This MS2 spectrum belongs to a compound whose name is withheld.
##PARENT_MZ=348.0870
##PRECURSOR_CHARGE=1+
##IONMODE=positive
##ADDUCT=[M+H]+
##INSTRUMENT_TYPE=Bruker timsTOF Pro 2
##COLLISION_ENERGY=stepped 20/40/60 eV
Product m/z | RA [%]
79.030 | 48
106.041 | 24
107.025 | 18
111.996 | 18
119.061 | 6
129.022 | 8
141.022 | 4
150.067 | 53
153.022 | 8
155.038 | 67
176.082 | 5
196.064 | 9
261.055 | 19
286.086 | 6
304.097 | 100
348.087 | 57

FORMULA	C15H14ClN5O3
SMILES	O=C(O)c1cnc(C(=O)N2CCN(c3ccc(Cl)cn3)CC2)cn1
